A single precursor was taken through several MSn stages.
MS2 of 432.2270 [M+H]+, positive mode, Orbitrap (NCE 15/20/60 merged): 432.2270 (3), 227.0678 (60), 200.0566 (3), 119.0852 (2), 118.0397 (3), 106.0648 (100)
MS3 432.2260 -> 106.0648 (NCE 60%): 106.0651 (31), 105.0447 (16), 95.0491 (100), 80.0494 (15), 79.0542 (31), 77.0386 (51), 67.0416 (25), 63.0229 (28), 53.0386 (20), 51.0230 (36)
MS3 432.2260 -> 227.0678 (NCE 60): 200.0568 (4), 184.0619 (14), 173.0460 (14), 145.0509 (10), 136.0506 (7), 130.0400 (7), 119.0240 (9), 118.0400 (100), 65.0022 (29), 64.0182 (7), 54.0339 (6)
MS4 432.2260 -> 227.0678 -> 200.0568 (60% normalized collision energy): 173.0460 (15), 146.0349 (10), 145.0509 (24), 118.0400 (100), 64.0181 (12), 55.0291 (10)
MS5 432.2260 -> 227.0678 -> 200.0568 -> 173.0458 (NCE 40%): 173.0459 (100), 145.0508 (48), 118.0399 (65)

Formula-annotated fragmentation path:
C22H26N9O+ -(C15H18N8O)-> C7H8N+
C22H26N9O+ -(C12H19N3)-> C10H7N6O+ -(CHN)-> C9H6N5O+ -(CHN)-> C8H5N4O+
- Identify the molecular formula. C22H25N9O
- Can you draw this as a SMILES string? CN1CCN(Cc2ccc(NC(=O)c3[nH]ncc3Nc3ncnc4[nH]ccc34)cc2)CC1
